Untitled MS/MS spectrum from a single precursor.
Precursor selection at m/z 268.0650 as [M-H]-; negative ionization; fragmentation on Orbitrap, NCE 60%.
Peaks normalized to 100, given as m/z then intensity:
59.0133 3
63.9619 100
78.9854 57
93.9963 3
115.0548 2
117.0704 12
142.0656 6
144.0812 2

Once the [M-H]- adduct is accounted for, M = 268.0650 + 1.0073 = 269.0723 Da.
With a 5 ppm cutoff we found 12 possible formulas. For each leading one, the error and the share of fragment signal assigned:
C12H15NO4S +0.4 ppm, 100%
C7H16ClN5O2S +3.5 ppm, 92%
C9H16FNO5S -3.9 ppm, 88%
C7H16ClN5O2S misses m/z 117.0704; C12H15NO4S gets it as C9H9-.
Scoring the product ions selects C12H15NO4S (mass error +0.4 ppm, RDBE 6).
Annotated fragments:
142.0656 C10H8N-, loss of C2H6O4S
117.0704 C9H9-, loss of C3H5NO4S
78.9854 CH3O2S-, loss of C11H11NO2
63.9619 O2S-, loss of C12H14NO2
59.0133 C2H3O2-, loss of C10H11NO2S; acetate or sugar cross-ring ion
We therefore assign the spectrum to CS(=O)(=O)N1CCc2ccccc2C1CC(=O)O, a compound of formula C12H15NO4S.
